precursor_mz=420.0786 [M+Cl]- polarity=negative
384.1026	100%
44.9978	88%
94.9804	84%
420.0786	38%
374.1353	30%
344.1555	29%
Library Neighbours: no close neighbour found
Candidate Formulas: C17H21FNO6P (+0.4 ppm), C14H26Cl2N3O3P (+0.8 ppm), C19H19N3O4S (-1.1 ppm), C12H19N9O2S2 (-2.9 ppm); 70 CHNOPSFCl formulas within 5 ppm
Formula: C19H19N3O4S
Fragments: 384.1026 C19H18N3O4S-
Neutral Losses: ClH (hydrogen chloride) to 384.1026
Rdbe: 12
Groups: amide; sulfonamide; benzene ring; pyridine; furan
Smiles: CN(C)S(=O)(=O)c1ccc(C(=O)NCc2ccnc(-c3ccco3)c2)cc1
Instrument: Orbitrap ID-X
Collision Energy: stepped or merged NCE 15/20/60
